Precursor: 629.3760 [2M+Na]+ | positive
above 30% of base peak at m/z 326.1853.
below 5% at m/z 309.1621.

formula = C17H25N3O2
instrument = Bruker timsTOF Pro 2
collision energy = 20 eV
ccs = 273.6
